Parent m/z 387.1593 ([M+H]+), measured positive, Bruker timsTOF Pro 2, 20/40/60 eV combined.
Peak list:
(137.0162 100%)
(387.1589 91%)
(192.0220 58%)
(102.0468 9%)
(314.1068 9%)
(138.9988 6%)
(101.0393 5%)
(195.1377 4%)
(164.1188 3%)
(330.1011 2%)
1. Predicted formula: C20H23ClN4O2
2. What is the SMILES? Cc1nn(Cc2ncc(-c3ccc(Cl)cc3)o2)c(C)c1C1COCCN1C
